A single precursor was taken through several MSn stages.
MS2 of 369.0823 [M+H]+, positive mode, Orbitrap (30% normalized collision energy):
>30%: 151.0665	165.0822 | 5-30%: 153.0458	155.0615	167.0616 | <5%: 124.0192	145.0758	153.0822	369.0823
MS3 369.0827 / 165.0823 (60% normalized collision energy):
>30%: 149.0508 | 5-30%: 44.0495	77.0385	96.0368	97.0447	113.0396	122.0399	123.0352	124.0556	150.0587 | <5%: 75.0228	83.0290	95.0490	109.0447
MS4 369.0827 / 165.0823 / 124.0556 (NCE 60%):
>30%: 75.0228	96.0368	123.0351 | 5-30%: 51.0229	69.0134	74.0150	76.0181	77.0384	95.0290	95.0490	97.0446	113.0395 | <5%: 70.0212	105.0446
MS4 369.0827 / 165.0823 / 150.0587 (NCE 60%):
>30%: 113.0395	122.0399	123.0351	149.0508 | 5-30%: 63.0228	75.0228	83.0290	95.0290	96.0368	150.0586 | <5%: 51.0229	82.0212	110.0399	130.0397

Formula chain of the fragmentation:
C15H15F2N4O3S+, minus C6H5FN2O3S gives C9H10FN2+, minus C2H3N gives C7H7FN+
C15H15F2N4O3S+, minus C6H5FN2O3S gives C9H10FN2+, minus CH3 gives C8H7FN2+
Formula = C15H14F2N4O3S
Smiles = CN1c2ccc(F)cc2N(CCNC(=O)c2ccncc2F)S1(=O)=O
